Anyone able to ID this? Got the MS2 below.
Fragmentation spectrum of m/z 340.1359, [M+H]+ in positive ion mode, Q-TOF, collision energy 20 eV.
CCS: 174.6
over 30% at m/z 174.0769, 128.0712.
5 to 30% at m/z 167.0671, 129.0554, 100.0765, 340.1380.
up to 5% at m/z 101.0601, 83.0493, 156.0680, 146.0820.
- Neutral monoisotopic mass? 339.1282
- What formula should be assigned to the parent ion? C17H20F2NO4+
- Determine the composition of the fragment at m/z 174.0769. C7H12NO4+
- Product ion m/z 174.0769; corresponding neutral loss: C10H8F2
- Provide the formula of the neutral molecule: C17H19F2NO4
- Moieties: carboxylic acid; amide; benzene ring; aryl fluoride
- Please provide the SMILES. CC1CC(C(=O)NC2(c3ccc(F)cc3F)CCC2)OC1C(=O)O
- Name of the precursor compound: rac-(2R,3R,5R)-5-{[1-(2,4-difluorophenyl)cyclobutyl]carbamoyl}-3-methyloxolane-2-carboxylic acid
